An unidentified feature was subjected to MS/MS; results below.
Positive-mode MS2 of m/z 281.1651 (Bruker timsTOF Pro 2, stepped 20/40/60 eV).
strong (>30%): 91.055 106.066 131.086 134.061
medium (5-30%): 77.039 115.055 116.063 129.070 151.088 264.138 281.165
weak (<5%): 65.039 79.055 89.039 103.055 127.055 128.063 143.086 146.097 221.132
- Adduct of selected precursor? [M+H]+
- Formula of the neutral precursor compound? C18H20N2O
- Assigned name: 4-{[(1,2,3,4-tetrahydronaphthalen-2-yl)amino]methyl}benzamide
- Structure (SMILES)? NC(=O)c1ccc(CNC2CCc3ccccc3C2)cc1
